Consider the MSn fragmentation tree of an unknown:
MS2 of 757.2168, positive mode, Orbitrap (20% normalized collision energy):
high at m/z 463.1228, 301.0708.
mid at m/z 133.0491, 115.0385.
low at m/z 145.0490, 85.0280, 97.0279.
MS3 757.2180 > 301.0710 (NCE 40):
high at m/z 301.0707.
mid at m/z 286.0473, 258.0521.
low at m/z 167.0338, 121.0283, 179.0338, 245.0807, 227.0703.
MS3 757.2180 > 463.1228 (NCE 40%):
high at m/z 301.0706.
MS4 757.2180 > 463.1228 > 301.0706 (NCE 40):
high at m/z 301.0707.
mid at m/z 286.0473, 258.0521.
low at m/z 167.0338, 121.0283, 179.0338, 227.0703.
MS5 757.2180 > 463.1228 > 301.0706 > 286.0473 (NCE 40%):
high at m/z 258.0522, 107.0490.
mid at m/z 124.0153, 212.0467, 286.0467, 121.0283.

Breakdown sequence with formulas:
C33H41O20+ -(C17H28O14)-> C16H13O6+
C33H41O20+ -(C11H18O9)-> C22H23O11+ -(C6H10O5)-> C16H13O6+ -(CH3)-> C15H10O6+
adduct: [M+H]+
formula: C33H40O20
class: Phenylpropanoids and polyketides > Flavonoids
np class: Shikimates and Phenylpropanoids > Flavonoids > Flavonols
name: Complanatoside b
smiles: COc1cc(O)c2c(=O)c(OC3OC(CO)C(O)C(O)C3OC3OCC(O)(CO)C3O)c(-c3ccc(OC4OC(CO)C(O)C(O)C4O)cc3)oc2c1
reported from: Astragalus complanatus
